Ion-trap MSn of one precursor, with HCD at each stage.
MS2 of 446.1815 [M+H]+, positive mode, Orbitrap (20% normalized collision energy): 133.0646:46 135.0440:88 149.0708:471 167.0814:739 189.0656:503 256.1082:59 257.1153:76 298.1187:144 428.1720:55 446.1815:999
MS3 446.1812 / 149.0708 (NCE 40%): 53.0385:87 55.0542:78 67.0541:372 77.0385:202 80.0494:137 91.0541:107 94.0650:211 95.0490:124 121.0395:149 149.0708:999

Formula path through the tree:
C24H24N5O4+, minus C16H15N3O3 gives C8H9N2O+
1. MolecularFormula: C24H23N5O4
2. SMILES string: c12[nH]nc(C(=O)Nc3ccc(OCc4nnc(-c5ccc(OC)cc5)o4)cc3)c1CCCC2
